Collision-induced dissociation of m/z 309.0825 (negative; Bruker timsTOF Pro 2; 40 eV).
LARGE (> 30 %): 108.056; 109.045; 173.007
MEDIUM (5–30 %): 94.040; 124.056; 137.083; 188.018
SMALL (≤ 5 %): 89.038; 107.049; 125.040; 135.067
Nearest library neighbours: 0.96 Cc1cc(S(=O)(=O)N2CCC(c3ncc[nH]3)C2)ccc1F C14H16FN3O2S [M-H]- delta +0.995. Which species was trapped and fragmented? [M-H]-. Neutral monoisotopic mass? 310.0900. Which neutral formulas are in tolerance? C13H15FN4O2S (-0.6 ppm), C15H18O5S (+7.4 ppm), C8H13ClF2N8O (+9.3 ppm); 57 CHNOPSFCl formulas within 10 ppm. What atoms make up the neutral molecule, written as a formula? C13H15FN4O2S. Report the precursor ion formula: C13H14FN4O2S-. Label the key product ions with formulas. 188.018 C7H7FNO2S-, 173.007 C7H6FO2S-, 137.083 C6H9N4-, 135.067 C6H7N4-, 109.045 C7H6F-, 108.056 C5H6N3-, 94.040 C4H4N3-, 89.038 C7H5-. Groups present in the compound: sulfonamide, benzene ring, pyrrolidine, aryl fluoride. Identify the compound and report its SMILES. Cc1cc(F)cc(S(=O)(=O)N2CCC(c3nnc[nH]3)C2)c1.
